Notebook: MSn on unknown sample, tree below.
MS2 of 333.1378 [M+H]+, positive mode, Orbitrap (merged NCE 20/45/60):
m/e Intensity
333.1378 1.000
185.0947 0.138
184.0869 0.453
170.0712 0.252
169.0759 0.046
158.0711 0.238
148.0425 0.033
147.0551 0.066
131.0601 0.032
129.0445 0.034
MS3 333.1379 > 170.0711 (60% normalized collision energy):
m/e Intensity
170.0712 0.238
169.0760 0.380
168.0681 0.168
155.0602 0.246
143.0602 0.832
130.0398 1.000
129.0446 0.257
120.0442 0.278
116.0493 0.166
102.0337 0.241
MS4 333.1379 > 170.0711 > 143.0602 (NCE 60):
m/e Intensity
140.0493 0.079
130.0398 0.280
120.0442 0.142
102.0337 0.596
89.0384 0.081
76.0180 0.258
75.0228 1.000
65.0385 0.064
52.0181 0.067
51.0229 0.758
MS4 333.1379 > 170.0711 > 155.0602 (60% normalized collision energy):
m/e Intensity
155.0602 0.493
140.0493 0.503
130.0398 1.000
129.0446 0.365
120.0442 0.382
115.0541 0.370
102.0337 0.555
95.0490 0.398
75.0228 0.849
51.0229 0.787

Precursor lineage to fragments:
C16H21N4O2S+ -(C6H13NO2S)-> C10H8N3+ -(CHN)-> C9H7N2+
C16H21N4O2S+ -(C6H13NO2S)-> C10H8N3+ -(HN)-> C10H7N2+
FORMULA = C16H20N4O2S
SMILES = CN(CC1CN(c2cnc3ccccc3n2)C1)S(=O)(=O)C1CC1
NAME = N-methyl-N-{[1-(quinoxalin-2-yl)azetidin-3-yl]methyl}cyclopropanesulfonamide
